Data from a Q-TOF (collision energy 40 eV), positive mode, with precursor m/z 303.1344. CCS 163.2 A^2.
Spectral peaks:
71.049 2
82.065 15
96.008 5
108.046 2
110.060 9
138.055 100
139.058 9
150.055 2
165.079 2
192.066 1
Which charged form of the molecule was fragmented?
[M+H]+
What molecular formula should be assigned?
C16H18N2O4
Annotation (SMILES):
CC(C)c1ocnc1C(=O)N1CCOc2ccc(OC)cc21
Library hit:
6-methoxy-4-[5-(propan-2-yl)-1,3-oxazole-4-carbonyl]-3,4-dihydro-2H-1,4-benzoxazine
